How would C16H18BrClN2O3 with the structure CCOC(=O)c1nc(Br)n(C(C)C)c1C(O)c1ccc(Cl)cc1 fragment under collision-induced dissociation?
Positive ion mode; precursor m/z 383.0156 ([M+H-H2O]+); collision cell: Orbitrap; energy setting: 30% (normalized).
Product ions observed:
m=189.021 h=38
m=190.029 h=32
m=268.947 h=100
m=312.937 h=64
m=340.968 h=82
